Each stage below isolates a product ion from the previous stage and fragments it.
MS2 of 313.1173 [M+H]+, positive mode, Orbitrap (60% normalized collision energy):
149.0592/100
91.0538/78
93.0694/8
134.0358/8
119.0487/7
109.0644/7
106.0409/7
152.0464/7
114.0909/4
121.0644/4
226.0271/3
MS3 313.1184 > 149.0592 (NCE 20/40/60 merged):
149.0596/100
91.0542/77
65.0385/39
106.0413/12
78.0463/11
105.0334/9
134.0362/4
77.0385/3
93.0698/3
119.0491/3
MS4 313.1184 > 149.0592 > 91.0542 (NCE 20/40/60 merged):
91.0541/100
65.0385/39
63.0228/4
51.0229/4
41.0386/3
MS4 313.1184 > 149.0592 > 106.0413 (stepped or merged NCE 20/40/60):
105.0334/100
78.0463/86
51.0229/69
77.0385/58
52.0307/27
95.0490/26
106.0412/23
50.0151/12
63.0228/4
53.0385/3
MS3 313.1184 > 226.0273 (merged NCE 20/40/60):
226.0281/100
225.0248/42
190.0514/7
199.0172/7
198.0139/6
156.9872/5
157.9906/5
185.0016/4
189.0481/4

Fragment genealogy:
C17H17N2O4+ -(C8H8N2O2)-> C9H9O2+ -(C2H2O2)-> C7H7+
C17H17N2O4+ -(C8H8N2O2)-> C9H9O2+ -(C2H3O)-> C7H6O+
1. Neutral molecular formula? C17H16N2O4
2. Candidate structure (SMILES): c1cc(NC(=O)c2cccc(C)c2OC)cc2c1OCC(=O)N2
